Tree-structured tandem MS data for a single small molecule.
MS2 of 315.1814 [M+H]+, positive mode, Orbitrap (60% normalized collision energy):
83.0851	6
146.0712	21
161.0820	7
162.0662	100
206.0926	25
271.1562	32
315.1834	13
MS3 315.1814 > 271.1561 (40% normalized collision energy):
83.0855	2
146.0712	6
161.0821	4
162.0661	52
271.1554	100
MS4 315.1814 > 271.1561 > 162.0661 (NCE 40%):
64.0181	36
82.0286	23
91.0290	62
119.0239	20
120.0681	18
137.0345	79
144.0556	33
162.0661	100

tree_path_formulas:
C17H23N4O2+ -(C2H4O)-> C15H19N4O+
Question: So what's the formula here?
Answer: C17H22N4O2
Question: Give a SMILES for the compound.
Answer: c1cc(-c2noc(C3CCCCC3)n2)cc(N2CCOCC2)n1
Question: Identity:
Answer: 4-[4-(5-CYCLOHEXYL-1,2,4-OXADIAZOL-3-YL)PYRIDIN-2-YL]MORPHOLINE
